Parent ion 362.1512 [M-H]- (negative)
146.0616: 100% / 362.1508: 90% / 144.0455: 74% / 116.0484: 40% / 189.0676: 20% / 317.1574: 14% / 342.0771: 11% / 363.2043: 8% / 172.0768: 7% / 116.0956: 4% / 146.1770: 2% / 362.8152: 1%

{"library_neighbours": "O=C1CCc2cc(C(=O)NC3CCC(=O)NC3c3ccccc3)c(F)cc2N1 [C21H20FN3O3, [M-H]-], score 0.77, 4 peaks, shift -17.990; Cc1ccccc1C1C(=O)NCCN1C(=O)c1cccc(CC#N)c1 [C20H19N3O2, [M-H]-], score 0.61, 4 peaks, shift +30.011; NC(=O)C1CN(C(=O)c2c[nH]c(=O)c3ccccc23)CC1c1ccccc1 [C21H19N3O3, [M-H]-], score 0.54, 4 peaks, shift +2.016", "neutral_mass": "363.1583", "formula": "C21H21N3O3", "fragments": "189.0676 C10H9N2O2-, 172.0768 C11H10NO-, 146.0616 C9H8NO-, 144.0455 C9H6NO-, 116.0956 C5H12N2O-", "smiles": "CC(NC(=O)C1CC(=O)Nc2ccccc21)c1ccc2c(c1)CCC(=O)N2", "instrument": "Bruker timsTOF Pro 2", "collision_energy": "stepped 20/40/60 eV", "ccs": "196.4"}
